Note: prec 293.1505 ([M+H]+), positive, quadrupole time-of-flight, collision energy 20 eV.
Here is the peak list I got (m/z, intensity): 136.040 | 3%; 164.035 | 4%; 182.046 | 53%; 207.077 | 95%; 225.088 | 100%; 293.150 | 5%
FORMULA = C15H20N2O4
SMILES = Cc1nc(C(=O)NCCOC2CCCC2)ccc1C(=O)O
